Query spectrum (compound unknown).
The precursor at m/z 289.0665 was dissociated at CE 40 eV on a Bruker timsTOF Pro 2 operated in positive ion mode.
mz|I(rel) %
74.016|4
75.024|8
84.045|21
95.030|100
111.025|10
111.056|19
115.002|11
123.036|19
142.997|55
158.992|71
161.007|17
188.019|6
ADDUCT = [M+H]+
NEUTRAL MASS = 288.0580
PRECURSOR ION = C11H14FN2O4S+
FRAGMENTS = 158.992 C6H4FO2S+, 142.997 C6H4FOS+, 95.030 C6H4F+
FORMULA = C11H13FN2O4S
RDBE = 6
GROUPS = amide, alcohol, sulfonamide, benzene ring, pyrrolidine, aryl fluoride
SMILES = c1ccc(F)c(S(=O)(=O)N2CCC(O)(C(N)=O)C2)c1
